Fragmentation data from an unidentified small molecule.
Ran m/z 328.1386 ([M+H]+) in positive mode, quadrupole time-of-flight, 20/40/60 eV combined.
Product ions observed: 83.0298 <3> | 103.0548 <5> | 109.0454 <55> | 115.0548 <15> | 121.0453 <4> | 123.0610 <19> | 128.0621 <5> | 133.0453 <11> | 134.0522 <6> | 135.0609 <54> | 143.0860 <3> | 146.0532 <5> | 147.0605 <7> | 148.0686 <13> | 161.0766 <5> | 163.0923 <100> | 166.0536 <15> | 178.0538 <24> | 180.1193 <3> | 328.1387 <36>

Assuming [M+H]+, what neutral mass results? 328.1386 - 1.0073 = 327.1313 Da.
Neutral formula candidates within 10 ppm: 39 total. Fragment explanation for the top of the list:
C14H16F3N5O +1.9 ppm, 97%
C16H22FNO3S +2.7 ppm, 97%
C13H18FN5O4 -9.0 ppm, 92%
Fragment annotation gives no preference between C16H22FNO3S and C14H16F3N5O; C16H22FNO3S is the formula (+2.7 ppm, RDBE 6).
Diagnostic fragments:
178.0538 C6H12NO3S+, loss of C10H11F
163.0923 C11H12F+, loss of C5H11NO3S
135.0609 C9H8F+, loss of C7H15NO3S
123.0610 C8H8F+, loss of C8H15NO3S
109.0454 C7H6F+, loss of C9H17NO3S; fluorobenzyl
Identified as C(C(=O)N1CC(C)CC1c1ccccc1F)S(=O)(=O)CCC (molecular formula C16H22FNO3S).
